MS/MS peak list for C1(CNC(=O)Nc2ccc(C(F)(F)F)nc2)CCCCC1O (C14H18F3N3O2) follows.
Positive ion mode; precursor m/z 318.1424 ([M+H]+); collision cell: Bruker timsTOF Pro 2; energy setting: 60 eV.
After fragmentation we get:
major: m/z 143.042 [C6H5F2N2+], 169.021 [C7H3F2N2O+]
moderate: m/z 93.045 [C5H5N2+], 119.024 [C6H3N2O+], 141.026 [C6H3F2N2+], 189.028 [C7H4F3N2O+]
minor: m/z 91.030 [C5H3N2+], 95.086 [C7H11+], 114.016, 116.031, 123.036 [C6H4FN2+], 163.048 [C6H6F3N2+]
CCS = 172.1
